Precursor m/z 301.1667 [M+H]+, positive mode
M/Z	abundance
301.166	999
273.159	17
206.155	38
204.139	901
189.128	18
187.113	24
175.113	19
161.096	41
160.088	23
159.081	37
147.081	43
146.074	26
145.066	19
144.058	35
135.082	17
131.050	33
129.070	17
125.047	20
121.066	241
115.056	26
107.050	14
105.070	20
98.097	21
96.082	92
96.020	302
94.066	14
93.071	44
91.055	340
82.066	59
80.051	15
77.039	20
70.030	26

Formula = C16H20N4O2
Rdbe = 9
Smiles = COc1ccccc1CC1CCN(C(=O)c2c[nH]nn2)CC1
Instrument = Bruker timsTOF Pro 2
Collision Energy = stepped 20/40/60 eV
Ccs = 175.3
